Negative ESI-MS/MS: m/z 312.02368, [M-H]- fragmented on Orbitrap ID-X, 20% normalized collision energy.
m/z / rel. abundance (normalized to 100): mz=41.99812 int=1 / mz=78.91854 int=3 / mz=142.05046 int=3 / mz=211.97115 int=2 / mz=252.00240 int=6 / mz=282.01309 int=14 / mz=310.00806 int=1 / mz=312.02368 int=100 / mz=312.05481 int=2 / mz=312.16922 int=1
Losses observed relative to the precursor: CH2O (formaldehyde) to 282.01309
Predicted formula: C13H16BrNO3
SMILES: c1(Br)cccc(C(=O)NC2(CO)CCOC2)c1C
